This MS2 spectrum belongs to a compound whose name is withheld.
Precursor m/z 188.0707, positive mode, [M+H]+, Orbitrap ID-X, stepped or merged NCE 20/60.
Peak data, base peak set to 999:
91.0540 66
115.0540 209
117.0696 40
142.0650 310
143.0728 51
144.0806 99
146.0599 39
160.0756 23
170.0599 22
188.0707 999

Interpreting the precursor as [M+H]+ gives M = 188.0707 - 1.0073, i.e. 187.0634 Da.
Formula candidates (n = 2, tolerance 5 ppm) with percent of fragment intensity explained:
C11H9NO2 +0.5 ppm, 100%
C6H12F3NS -4.4 ppm, 0%
Note: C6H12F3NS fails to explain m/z 142.0650, but C11H9NO2 accounts for it as C10H8N+.
Fragment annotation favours C11H9NO2, with a +0.5 ppm error and RDBE of 8.
Explained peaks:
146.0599 C9H8NO+, loss of C2H2O
144.0806 C10H10N+, loss of carbon dioxide (CO2)
143.0728 C10H9N+, loss of CHO2
142.0650 C10H8N+, loss of formic acid (or H2O + CO) (CH2O2)
Compound: 3-Methylisoquinoline-8-carboxylic acid. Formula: C11H9NO2. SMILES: c1cc(C(=O)O)c2cnc(C)cc2c1.
